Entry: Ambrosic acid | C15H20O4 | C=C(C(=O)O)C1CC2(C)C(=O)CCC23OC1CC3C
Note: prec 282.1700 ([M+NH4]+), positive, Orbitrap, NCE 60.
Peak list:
105.070 55 C8H9+
107.085 45 C8H11+
119.085 36 C9H11+
121.101 37 C9H13+
123.080 59 C8H11O+
131.086 100 C10H11+
159.117 36 C12H15+
167.107 77 C10H15O2+
